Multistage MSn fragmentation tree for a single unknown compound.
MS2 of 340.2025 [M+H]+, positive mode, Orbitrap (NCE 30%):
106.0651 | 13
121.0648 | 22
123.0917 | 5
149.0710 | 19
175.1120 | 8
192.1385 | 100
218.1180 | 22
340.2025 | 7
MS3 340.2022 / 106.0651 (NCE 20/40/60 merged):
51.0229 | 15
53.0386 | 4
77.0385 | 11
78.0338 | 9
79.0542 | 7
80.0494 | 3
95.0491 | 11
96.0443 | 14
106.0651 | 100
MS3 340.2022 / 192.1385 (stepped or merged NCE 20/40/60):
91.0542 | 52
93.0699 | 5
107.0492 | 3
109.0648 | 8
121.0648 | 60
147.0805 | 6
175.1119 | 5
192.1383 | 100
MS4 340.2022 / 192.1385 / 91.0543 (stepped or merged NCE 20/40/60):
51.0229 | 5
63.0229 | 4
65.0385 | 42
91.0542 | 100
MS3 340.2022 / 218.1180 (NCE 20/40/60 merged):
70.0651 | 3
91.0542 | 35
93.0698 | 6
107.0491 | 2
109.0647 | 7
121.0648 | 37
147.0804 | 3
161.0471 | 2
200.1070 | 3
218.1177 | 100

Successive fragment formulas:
C20H26N3O2+, minus C13H18N2O2 gives C7H8N+
C20H26N3O2+, minus C8H8N2O gives C12H18NO+, minus C5H11NO gives C7H7+
C20H26N3O2+, minus C7H10N2 gives C13H16NO2+
{"formula": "C20H25N3O2", "smiles": "COc1ccccc1CC1CCCN1C(=O)NCCc1cccnc1", "name": "2-[(2-methoxyphenyl)methyl]-N-[2-(pyridin-3-yl)ethyl]pyrrolidine-1-carboxamide"}
